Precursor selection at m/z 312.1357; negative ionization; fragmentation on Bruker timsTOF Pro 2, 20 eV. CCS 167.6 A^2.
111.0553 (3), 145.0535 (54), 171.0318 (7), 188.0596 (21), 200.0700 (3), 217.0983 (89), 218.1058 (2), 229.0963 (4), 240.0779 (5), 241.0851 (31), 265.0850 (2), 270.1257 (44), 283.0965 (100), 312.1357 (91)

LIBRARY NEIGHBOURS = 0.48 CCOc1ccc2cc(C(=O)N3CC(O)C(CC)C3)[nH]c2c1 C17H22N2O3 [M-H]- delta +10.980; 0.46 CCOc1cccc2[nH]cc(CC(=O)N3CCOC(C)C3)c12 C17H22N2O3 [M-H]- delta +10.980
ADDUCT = [M-H]-
CANDIDATE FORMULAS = C17H19N3O3 (+1.1 ppm), C10H19N9OS (-1.1 ppm), C10H25ClN5O2P (-1.5 ppm); 35 CHNOPSFCl formulas within 10 ppm
FORMULA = C17H19N3O3
PRECURSOR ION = C17H18N3O3-
SMILES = CCOc1cccc2[nH]cc(CC(=O)NCCc3ccon3)c12
NAME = 2-(4-ethoxy-1H-indol-3-yl)-N-[2-(1,2-oxazol-3-yl)ethyl]acetamide
